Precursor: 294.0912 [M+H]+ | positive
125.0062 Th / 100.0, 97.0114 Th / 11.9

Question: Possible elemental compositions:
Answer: C13H12F5NO (+0.1 ppm), C13H15N3O3S (+1.7 ppm), C12H18Cl2FN3 (-7.7 ppm), C6H15F3N5O3P (-8.7 ppm); 43 CHNOPSFCl formulas within 10 ppm
Question: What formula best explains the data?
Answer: C13H15N3O3S
Question: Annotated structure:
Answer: Cc1noc(C2COCCN2C(=O)c2cscc2C)n1
Question: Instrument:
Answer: Bruker timsTOF Pro 2
Question: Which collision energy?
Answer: 20/40/60 eV combined
Question: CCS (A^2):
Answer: 163.4
